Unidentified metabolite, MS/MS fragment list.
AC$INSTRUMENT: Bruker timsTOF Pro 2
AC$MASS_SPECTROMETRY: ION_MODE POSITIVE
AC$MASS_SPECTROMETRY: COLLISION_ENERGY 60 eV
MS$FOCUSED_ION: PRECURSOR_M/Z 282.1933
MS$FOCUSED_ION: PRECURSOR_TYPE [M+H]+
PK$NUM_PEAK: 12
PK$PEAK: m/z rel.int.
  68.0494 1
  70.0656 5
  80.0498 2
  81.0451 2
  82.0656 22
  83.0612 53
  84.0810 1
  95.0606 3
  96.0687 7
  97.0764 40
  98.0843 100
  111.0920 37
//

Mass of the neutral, [M+H]+ basis: 282.1933 - 1.0073 = 281.1860 Da
Candidates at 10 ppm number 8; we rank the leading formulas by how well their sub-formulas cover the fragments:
C13H23N5O2 +3.0 ppm, 100%
C8H21F2N9 -9.9 ppm, 98%
C10H24FN5O3 -1.0 ppm, 41%
C11H28N3O3P -2.9 ppm, 41%
C8H24ClN9 +6.1 ppm, 39%
Tie-break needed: C13H23N5O2 = C8H21F2N9 on fragment coverage. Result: C13H23N5O2 (+3.0 ppm, RDBE 5).
Explaining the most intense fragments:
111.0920 C6H11N2+, loss of C7H13N3O2
98.0843 C5H10N2+, loss of C8H14N3O2
97.0764 C5H9N2+, loss of C8H15N3O2
96.0687 C5H8N2+, loss of C8H16N3O2
95.0606 C5H7N2+, loss of C8H17N3O2
83.0612 C4H7N2+, loss of C9H17N3O2
82.0656 C5H8N+, loss of C8H16N4O2
70.0656 C4H8N+, loss of C9H16N4O2
Fragment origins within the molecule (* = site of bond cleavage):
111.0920 *CN1CCN(C*)CC1
83.0612 *N1CCN(*)CC1
Identified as C(c1nnc(C)o1)N1CCN(CC(=O)NCCC)CC1 (molecular formula C13H23N5O2).
